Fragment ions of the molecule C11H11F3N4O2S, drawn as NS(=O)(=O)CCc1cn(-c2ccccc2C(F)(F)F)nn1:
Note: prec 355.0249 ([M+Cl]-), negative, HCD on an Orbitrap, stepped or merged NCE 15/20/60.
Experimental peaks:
over 30%	355.027, 319.049, 291.042, 79.981
5 to 30%	61.970
